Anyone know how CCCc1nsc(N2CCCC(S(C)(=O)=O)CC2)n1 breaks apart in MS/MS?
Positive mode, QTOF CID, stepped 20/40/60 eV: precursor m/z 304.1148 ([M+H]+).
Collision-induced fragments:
[82.0657 31 = C5H8N+ | 95.0709 36 | 96.0811 36 = C6H10N+ | 97.0888 32 = C6H11N+ | 101.0183 31 = C3H5N2S+ | 102.0354 40 | 114.0273 22 | 123.0919 27 | 128.0510 80 | 141.0480 26 = C6H9N2S+ | 142.0555 45 | 143.0527 26 = C7H11OS+ | 155.0642 49 = C7H11N2S+ | 156.0609 60 | 170.0750 121 = C7H12N3S+ | 182.0756 28 = C8H12N3S+ | 197.0983 29 | 224.1220 203 = C11H18N3S+ | 304.1157 999 = C12H22N3O2S2+]
Collision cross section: 163.9
